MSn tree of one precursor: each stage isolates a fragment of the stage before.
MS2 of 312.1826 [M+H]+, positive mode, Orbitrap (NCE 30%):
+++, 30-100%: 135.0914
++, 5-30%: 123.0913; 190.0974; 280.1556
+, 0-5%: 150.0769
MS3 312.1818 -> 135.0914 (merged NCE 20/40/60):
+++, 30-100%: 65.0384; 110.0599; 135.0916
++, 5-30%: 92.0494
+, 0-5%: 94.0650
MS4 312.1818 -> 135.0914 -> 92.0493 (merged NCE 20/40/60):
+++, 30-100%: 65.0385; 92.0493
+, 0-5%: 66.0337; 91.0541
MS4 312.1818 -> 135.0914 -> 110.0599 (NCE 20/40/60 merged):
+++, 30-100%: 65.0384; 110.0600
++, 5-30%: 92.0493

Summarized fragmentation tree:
C17H22N5O+ -(C9H11N3O)-> C8H11N2+ -(C2H5N)-> C6H6N+
State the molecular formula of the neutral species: C17H21N5O. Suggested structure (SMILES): CN(C)c1ncccc1CNC(=O)c1ncnc2c1CCCC2.
